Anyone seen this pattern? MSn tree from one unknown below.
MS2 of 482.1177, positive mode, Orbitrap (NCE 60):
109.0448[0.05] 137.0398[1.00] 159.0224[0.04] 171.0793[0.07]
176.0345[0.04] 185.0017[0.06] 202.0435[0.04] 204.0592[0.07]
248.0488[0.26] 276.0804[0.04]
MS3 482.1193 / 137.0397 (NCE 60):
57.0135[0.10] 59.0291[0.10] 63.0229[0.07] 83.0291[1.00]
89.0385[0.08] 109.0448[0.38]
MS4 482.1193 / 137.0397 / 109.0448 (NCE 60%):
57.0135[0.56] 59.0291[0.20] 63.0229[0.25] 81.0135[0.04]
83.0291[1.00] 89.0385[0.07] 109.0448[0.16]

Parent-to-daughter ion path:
C24H21FN3O5S+, minus C16H15N3O4S gives C8H6FO+, minus CO gives C7H6F+
Adduct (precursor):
[M+H]+
From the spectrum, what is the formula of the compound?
C24H20FN3O5S
Proposed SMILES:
c1cncc(C2C(=C(O)c3ccc(C)c(F)c3)C(=O)C(=O)N2c2nc(C)c(C(=O)OCC)s2)c1
